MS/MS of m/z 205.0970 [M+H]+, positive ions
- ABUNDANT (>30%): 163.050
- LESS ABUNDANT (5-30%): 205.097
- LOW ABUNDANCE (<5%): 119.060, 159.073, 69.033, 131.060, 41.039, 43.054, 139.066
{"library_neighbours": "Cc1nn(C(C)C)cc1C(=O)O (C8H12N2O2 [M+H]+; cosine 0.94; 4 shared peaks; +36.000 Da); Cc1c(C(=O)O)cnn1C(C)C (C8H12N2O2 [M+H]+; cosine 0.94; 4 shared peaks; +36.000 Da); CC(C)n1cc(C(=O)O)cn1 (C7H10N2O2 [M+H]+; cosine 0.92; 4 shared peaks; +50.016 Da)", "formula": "C11H12N2O2", "fragments": "163.050 C8H7N2O2+, 119.060 C7H7N2+", "neutral_losses": "C3H6 (propene) to 163.050", "groups": "carboxylic acid; benzene ring; imidazole", "smiles": "CC(C)n1cnc2cc(C(=O)O)ccc21", "instrument": "Orbitrap ID-X", "collision_energy": "30% (normalized)"}
